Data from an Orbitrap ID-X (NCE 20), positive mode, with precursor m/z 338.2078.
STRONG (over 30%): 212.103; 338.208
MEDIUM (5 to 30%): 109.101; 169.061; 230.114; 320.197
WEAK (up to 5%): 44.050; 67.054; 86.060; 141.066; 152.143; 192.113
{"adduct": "[M+H]+", "neutral_losses": "H2O (water) to 320.197", "formula": "C17H27N3O4", "smiles": "CCc1noc(COCC(=O)N2CCOC3(CCCCCC3)C2)n1", "name": "2-[(3-ethyl-1,2,4-oxadiazol-5-yl)methoxy]-1-{1-oxa-4-azaspiro[5.6]dodecan-4-yl}ethan-1-one"}
